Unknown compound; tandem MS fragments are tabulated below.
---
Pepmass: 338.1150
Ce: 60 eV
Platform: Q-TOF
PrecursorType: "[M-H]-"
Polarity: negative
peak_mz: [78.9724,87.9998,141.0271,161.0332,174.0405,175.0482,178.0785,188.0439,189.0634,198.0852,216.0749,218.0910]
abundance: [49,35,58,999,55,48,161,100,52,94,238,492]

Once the [M-H]- adduct is accounted for, M = 338.1150 + 1.0073 = 339.1223 Da.
Of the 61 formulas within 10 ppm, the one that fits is C13H20F3N3O2S (-1.6 ppm, RDBE 4).
Proposed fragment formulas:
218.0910 C9H11F3N3-, loss of C4H8O2S
216.0749 C9H9F3N3-, loss of C4H10O2S
198.0852 C9H10F2N3-, loss of C4H9FO2S
189.0634 C8H8F3N2-, loss of C5H11NO2S
188.0439 C7H5F3N3-, loss of C6H14O2S
178.0785 C9H9FN3-, loss of C4H10F2O2S
161.0332 C6H4F3N2-, loss of C7H15NO2S
141.0271 C6H3F2N2-, loss of C7H16FNO2S
78.9724 HNO2S-, loss of C13H18F3N2
Observed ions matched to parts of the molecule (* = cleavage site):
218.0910 *N1CCC(c2ncc(C(F)(F)F)[nH]2)CC1
216.0749 *N1CCC(c2ncc(C(F)(F)F)[nH]2)CC1
Annotation: C1CN(S(=O)(=O)CC(C)C)CCC1c1ncc(C(F)(F)F)[nH]1, C13H20F3N3O2S
